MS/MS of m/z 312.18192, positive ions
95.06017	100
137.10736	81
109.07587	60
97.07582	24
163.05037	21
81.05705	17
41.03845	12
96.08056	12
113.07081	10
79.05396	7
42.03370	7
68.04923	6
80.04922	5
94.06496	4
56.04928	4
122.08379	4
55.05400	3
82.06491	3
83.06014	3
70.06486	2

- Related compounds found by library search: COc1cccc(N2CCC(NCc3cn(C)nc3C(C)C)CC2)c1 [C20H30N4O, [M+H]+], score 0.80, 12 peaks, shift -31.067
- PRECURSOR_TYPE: [M+H]+
- Uncharged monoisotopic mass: 311.1746
- Proposed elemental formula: C17H21N5O
- Identify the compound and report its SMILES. CCCn1nc(C)cc1CN(C)C(=O)c1cn2ccccc2n1
- Instrument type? Orbitrap ID-X
- CE: NCE 60
